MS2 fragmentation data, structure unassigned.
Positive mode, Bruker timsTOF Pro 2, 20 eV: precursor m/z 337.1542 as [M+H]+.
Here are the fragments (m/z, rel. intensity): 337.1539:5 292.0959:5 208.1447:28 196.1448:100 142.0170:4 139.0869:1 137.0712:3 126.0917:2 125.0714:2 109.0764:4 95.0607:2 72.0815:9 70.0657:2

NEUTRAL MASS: 336.1465
NEUTRAL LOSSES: C2H7N (dimethylamine or ethylamine) to 292.0959
FORMULA: C15H21ClN6O
GROUPS: tertiary amine, morpholine, pyrazole, pyrimidine, aryl chloride
SMILES: CCN1CCOC(CNc2ncc(Cl)cn2)C1c1cnn(C)c1
